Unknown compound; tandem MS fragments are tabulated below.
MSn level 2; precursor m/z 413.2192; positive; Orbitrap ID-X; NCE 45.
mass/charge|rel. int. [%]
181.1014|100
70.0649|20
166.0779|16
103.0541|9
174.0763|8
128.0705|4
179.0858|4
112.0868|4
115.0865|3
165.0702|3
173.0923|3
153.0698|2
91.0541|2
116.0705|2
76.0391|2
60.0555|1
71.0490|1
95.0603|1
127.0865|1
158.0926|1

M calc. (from [M+H]+): 413.2192 - 1.0073 = 412.2119 Da
Mass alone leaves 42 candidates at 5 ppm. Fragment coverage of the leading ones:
C15H28N10O2S +0.4 ppm, 90%
C22H28N4O4 +2.1 ppm, 100%
C20H30F2N4OS +2.6 ppm, 91%
C20H25FN8O -3.9 ppm, 89%
C16H29N8O3P +4.6 ppm, 92%
Assigning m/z 174.0763 as C7H12NO4+ works for C22H28N4O4; the same peak has no subformula in C16H29N8O3P.
Record: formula C22H28N4O4; mass accuracy +2.1 ppm; RDBE 11; chosen by fragment support.
My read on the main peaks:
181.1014 C14H13+, loss of C8H16N4O4
179.0858 C14H11+, loss of C8H18N4O4
174.0763 C7H12NO4+, loss of C15H17N3
166.0779 C13H10+, loss of C9H19N4O4
128.0705 C6H10NO2+, loss of C16H19N3O2
103.0541 C8H7+, loss of C14H22N4O4
70.0649 C4H8N+, loss of C18H21N3O4
Chemical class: Benzenoids > Benzene and substituted derivatives > Diphenylmethanes
This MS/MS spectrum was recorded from NC(N)=NCCCC(NC(=O)COCC(c1ccccc1)c1ccccc1)C(=O)O, which has the formula C22H28N4O4.
